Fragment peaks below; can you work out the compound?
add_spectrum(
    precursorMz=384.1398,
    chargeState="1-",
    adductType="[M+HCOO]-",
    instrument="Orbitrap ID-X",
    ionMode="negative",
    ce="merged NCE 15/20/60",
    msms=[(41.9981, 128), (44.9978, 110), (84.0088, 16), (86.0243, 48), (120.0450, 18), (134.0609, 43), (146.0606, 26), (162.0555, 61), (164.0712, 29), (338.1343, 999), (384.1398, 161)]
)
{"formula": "C15H21N3O6", "smiles": "OCCNC(=O)c1cc(C(=O)NCCO)cc(C(=O)NCCO)c1", "name": "LM 22A4"}
